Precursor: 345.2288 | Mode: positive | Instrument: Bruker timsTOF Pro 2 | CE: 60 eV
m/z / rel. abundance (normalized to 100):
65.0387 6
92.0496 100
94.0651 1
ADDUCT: [M+H]+
CANDIDATE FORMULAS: C10H30FN8O2P (+0.5 ppm), C19H28N4O2 (+0.9 ppm), C14H29ClN8 (+3.3 ppm), C12H25FN10O (+5.3 ppm), C19H33FO2S (+8.7 ppm); 23 CHNOPSFCl formulas within 10 ppm
FORMULA: C19H28N4O2
FRAGMENTS: 92.0496 C6H6N+, 65.0387 C5H5+
GROUPS: alcohol, tertiary amine, pyridine, pyrazole
SMILES: CCn1cc(C2OCCCC2CN(CCO)Cc2cccnc2)cn1
